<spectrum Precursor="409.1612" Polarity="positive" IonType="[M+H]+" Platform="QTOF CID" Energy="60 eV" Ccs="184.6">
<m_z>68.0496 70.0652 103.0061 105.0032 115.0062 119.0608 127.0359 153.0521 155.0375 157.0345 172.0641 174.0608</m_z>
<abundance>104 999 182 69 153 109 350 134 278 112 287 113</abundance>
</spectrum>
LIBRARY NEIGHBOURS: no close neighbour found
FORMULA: C20H23ClF2N4O
FRAGMENTS: 172.0641 C7H11ClN3+, 127.0359 C7H5F2+, 70.0652 C4H8N+
GROUPS: urea; benzene ring; pyrrolidine; pyrazole; aryl fluoride; aryl chloride
SMILES: O=C(NCC1(c2cccc(F)c2F)CCCC1)N1CCC(n2cc(Cl)cn2)C1
